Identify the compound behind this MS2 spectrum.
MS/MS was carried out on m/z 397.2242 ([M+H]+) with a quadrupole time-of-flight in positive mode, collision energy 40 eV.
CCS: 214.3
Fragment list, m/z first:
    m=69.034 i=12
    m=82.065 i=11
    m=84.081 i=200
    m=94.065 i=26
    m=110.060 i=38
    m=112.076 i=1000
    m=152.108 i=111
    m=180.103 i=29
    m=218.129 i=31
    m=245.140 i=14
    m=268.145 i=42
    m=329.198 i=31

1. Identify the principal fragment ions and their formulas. 268.145 C16H18N3O+; 152.108 C9H14NO+; 112.076 C6H10NO+; 110.060 C6H8NO+; 84.081 C5H10N+
2. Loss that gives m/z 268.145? C6H11NO2
3. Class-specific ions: 84.081 = tetrahydropyridinium (piperidine type)
4. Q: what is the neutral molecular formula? C22H28N4O3
5. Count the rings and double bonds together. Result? 11
6. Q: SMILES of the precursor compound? CC(C)(C)c1nc(-c2ccc(NC(=O)C3CCN(C(=O)C4CC4)CC3)cc2)no1
